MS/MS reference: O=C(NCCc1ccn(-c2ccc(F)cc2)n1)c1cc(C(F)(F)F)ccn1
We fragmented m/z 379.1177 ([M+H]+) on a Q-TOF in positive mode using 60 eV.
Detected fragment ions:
tall (above 30% of base peak): 95.030	109.046	122.041	135.053	136.056	146.022	148.057	162.072	189.083. medium (5-30%): 115.055	116.051	126.016	137.052	145.045	146.043	161.065	163.069	174.060.
